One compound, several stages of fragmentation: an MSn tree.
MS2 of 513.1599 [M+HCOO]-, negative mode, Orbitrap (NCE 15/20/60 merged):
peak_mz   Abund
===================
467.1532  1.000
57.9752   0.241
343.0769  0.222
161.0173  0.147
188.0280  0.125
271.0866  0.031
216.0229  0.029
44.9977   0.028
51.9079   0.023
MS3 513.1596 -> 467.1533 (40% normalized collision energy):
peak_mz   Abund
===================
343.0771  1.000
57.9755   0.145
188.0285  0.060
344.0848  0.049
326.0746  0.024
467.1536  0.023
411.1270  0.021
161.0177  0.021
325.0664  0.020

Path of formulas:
C28H25N4O4S- -(CH2O2)-> C27H23N4O2S-
{"formula": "C27H24N4O2S", "smiles": "O=C(Nc1ccccc1-c1cn2c(CN3CCC(O)C3)csc2n1)c1ccc2ccccc2c1"}
